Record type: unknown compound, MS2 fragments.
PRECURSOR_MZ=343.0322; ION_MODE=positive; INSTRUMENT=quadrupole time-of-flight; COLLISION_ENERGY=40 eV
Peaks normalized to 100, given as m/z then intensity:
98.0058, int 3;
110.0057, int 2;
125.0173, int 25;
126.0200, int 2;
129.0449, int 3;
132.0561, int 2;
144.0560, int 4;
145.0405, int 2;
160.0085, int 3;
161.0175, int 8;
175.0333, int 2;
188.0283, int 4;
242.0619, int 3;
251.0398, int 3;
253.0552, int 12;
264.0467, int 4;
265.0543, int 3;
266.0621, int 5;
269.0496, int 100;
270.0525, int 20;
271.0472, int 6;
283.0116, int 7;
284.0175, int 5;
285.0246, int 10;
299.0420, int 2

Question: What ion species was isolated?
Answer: [M+H]+
Question: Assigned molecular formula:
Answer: C15H10N4O2S2
Question: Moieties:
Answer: carboxylic acid, thioether, benzene ring, thiophene, pyrimidine
Question: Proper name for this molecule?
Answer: 2-{[2-(thiophen-2-yl)-[1,2,4]triazolo[1,5-c]quinazolin-5-yl]sulfanyl}acetic acid
Question: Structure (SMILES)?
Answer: c1(-c2cccs2)nc2c3ccccc3nc(SCC(=O)O)n2n1
